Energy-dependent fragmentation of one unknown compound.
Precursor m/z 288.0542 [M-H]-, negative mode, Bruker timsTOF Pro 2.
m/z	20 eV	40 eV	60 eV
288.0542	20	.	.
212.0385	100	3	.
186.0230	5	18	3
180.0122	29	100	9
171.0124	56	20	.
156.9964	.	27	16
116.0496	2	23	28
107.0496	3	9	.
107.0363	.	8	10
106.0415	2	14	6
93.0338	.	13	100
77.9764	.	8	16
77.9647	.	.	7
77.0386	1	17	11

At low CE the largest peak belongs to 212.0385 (C9H10NO3S-); by high CE, 93.0338 (C6H5O-) is largest.
fragments	212.0385 C9H10NO3S-, 186.0230 C7H8NO3S-, 180.0122 C8H6NO2S-, 171.0124 C7H7O3S-, 156.9964 C6H5O3S-, 106.0415 C7H6O-, 93.0338 C6H5O-, 77.0386 C6H5-
formula	C11H15NO6S
smiles	O=S(=O)(NC(COC)C(=O)O)c1ccccc1OC
name	3-methoxy-2-(2-methoxybenzenesulfonamido)propanoic acid
